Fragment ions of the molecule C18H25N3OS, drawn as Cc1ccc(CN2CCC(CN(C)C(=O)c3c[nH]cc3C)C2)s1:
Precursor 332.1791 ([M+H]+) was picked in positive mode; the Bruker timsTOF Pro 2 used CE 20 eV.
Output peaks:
332.179 (77)
234.160 (3)
225.142 (15)
222.160 (100)
220.145 (5)
218.064 (29)
139.087 (3)
115.124 (18)
111.027 (70)
108.045 (4)
Collision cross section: 178.7
